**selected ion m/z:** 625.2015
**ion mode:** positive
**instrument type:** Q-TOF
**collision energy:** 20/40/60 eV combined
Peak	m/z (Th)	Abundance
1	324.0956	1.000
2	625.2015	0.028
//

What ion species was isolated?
[2M+Na]+
Which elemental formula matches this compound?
C15H15N3O4
For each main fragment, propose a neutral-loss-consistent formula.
324.0956 C15H15N3NaO4+
